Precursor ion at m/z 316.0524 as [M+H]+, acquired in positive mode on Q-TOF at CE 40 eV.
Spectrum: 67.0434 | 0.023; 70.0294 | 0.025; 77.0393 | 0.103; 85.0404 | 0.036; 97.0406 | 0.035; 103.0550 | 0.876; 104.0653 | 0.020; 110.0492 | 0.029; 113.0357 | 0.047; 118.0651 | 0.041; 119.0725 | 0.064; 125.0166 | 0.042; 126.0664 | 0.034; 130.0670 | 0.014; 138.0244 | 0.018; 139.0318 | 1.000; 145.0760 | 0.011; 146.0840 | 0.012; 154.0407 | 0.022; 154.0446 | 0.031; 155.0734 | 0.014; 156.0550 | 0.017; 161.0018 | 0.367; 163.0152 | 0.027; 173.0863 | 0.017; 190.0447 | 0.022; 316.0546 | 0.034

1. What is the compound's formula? C12H14ClN3O3S
2. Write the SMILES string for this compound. Cc1onc(N)c1S(=O)(=O)NCCc1cccc(Cl)c1
